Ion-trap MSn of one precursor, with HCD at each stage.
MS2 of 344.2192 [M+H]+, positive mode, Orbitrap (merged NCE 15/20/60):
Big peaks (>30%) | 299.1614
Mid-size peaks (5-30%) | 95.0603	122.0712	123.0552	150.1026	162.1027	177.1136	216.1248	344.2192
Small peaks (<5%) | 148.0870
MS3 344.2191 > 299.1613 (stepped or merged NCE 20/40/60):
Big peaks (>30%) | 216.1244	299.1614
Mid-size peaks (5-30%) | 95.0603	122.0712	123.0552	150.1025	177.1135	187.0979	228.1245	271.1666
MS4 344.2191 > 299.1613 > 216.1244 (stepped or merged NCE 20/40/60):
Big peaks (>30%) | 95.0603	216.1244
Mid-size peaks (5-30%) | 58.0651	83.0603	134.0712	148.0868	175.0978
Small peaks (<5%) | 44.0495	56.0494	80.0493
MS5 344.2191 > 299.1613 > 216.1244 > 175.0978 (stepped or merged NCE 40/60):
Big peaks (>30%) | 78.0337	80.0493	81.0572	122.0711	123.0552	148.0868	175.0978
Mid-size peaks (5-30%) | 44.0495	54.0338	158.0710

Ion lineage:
C17H26N7O+ -(C2H7N)-> C15H19N6O+ -(C4H5NO)-> C11H14N5+ -(C2H3N)-> C9H11N4+
formula	C17H25N7O
smiles	CN(C)C(C(=O)N1CCCC(c2ccnc(N)n2)C1)c1cncn1C
